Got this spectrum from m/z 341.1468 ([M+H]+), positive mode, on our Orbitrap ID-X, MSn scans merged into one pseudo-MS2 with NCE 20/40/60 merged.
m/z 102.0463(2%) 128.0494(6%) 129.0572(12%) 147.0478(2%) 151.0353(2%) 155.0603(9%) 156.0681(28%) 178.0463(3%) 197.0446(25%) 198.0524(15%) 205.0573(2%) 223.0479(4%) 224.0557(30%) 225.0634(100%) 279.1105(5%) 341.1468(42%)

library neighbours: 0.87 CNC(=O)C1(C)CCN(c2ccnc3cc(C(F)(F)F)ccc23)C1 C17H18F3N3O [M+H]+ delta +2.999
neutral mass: 340.1399
candidate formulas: C15H16N8O2 (-0.3 ppm), C17H19F3N2O2 (-1.0 ppm), C13H25ClN2O6 (-1.7 ppm), C12H22F6N2S (-3.7 ppm), C12H22F2N4O3S (+4.3 ppm); 31 CHNOPSFCl formulas within 5 ppm
formula: C17H19F3N2O2
precursor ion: C17H20F3N2O2+
smiles: OCCOC1CCN(c2ccnc3cc(C(F)(F)F)ccc23)CC1
